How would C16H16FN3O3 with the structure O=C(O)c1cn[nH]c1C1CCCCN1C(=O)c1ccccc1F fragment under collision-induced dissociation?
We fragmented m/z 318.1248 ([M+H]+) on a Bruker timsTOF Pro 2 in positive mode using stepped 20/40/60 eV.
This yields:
strong (>30%): 123.0250 [C7H4FO+] 300.1149 [C16H15FN3O2+]
medium (5-30%): 95.0297 [C6H4F+] 160.0880 161.0717 318.1249 [C16H17FN3O3+]
weak (<5%): 74.0160 75.0232 [C6H3+] 133.0769
